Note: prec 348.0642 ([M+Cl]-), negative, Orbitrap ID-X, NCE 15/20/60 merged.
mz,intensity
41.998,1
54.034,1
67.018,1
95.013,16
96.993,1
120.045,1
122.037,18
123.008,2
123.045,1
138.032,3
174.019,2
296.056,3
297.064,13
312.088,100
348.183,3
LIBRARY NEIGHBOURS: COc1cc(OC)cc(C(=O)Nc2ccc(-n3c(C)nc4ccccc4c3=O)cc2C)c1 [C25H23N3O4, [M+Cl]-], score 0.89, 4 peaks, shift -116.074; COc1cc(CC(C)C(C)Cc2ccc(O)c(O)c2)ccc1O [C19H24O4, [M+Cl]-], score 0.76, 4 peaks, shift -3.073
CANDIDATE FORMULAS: C17H15NO5 (-0.7 ppm), C10H18ClF2N5S (+2.7 ppm), C11H24NO3PS2 (+4.1 ppm), C10H17F6NOS (+4.1 ppm); 27 CHNOPSFCl formulas within 5 ppm
FORMULA: C17H15NO5
FRAGMENTS: 312.088 C17H14NO5-; 297.064 C16H11NO5-; 296.056 C16H10NO5-
CLASS: Organoheterocyclic compounds / Isocoumarans
SMILES: COc1cc(OC)cc(C(=O)Nc2ccc3c(c2)COC3=O)c1
NAME: 3,5-dimethoxy-N-(1-oxo-1,3-dihydro-2-benzofuran-5-yl)benzamide
